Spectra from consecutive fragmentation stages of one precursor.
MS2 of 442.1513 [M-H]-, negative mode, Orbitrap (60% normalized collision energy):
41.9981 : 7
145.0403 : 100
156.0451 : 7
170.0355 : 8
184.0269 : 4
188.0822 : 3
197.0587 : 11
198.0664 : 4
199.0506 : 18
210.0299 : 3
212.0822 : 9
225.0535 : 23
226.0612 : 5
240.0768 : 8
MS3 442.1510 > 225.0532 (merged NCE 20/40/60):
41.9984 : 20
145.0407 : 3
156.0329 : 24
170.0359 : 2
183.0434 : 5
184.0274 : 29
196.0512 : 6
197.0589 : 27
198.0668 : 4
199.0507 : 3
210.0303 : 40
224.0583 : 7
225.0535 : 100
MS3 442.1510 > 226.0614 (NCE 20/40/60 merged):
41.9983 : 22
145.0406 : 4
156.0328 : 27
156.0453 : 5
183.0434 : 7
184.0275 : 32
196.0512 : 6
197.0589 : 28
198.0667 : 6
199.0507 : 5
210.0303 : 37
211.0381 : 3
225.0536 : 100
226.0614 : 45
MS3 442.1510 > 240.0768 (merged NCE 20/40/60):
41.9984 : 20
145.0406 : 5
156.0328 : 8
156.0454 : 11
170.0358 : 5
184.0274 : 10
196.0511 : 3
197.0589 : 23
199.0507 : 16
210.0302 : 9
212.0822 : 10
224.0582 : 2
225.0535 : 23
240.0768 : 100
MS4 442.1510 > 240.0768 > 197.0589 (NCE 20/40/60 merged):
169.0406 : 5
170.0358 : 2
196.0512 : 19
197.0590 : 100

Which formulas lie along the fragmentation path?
C24H20N5O4- -(C12H13N2O2)-> C12H7N3O2-
C24H20N5O4- -(C12H12N2O2)-> C12H8N3O2-
C24H20N5O4- -(C11H10N2O2)-> C13H10N3O2- -(C2H3O)-> C11H7N3O-
1. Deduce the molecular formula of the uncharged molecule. C24H21N5O4
2. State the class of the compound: Benzodiazines
3. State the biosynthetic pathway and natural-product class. Alkaloids / Anthranilic acid alkaloids / Quinazoline alkaloids
4. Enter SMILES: CC1C(=O)N2c3ccccc3C3(O)CC4C(=O)NC(C)(c5nc6ccccc6c(=O)n54)N1C23
5. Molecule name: BRD-K35234321-001-01-9
